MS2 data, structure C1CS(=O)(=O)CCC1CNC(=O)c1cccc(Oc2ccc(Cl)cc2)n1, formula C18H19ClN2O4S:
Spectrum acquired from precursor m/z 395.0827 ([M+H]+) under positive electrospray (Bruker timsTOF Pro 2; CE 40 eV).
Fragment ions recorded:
(204.0214 100) (C11H7ClNO+)
(147.0472 21) (C6H11O2S+)
(81.0704 17) (C6H9+)
(222.0320 10)
(176.0260 5) (C10H7ClN+)
(169.0516 4)
(231.0327 3) (C12H8ClN2O+)
(83.0860 2) (C6H11+)
